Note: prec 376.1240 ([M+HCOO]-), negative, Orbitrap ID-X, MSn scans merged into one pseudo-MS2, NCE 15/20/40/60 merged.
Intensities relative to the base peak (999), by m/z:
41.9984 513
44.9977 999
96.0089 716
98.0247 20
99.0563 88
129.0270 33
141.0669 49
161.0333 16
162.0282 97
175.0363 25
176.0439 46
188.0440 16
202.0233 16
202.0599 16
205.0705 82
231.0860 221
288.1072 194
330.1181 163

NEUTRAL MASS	331.1256
PRECURSOR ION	C14H17F3N5O4-
FRAGMENTS	330.1181 C13H15F3N5O2-; 288.1072 C11H13F3N5O-; 231.0860 C9H10F3N4-; 205.0705 C7H8F3N4-; 162.0282 C5H3F3N3-; 99.0563 C4H7N2O-; 96.0089 C4H2NO2-; 41.9984 CNO-
NEUTRAL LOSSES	CH2O2 (formic acid from the adduct) to 330.1181
DIAGNOSTIC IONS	41.9984 = cyanate
FORMULA	C13H16F3N5O2
RDBE	7
GROUPS	amide; piperazine; pyrimidine; trifluoromethyl
SMILES	O=C(C)NCC(=O)N1CCN(c2cc(C(F)(F)F)ncn2)CC1
